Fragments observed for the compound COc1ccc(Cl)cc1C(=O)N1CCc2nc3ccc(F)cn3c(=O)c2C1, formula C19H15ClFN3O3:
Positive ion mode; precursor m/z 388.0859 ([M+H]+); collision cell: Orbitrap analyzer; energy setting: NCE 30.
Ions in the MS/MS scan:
Peak: 149.0507, Intensity: 20
Peak: 169.0049, Intensity: 1000
Peak: 175.0665, Intensity: 47
Peak: 191.0612, Intensity: 269
Peak: 203.0612, Intensity: 727
Peak: 388.0850, Intensity: 234
